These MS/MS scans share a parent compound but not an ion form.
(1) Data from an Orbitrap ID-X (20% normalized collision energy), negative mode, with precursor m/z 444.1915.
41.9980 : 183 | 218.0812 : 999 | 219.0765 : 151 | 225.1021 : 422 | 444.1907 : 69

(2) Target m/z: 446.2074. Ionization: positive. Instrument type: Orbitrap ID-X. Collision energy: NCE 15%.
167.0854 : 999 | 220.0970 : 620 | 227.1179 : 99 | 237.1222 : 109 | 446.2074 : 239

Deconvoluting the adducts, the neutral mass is 445.1988 from 444.1915 as [M-H]-; 445.2001 from 446.2074 as [M+H]+.
Which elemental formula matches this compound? C26H27N3O4
Annotate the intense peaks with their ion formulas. from the [M+H]+ precursor, 237.1222 C12H17N2O3+; 227.1179 C14H15N2O+; 220.0970 C12H14NO3+; 167.0854 C13H11+
Enter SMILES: COc1ccc(N2CC(NC(=O)NC(c3ccccc3)c3ccccc3)CC2=O)cc1OC
